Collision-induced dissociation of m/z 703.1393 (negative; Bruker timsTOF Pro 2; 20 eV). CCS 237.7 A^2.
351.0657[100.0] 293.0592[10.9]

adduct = [2M-H]-
formula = C15H16N2O6S
fragments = 351.0657 C15H15N2O6S-
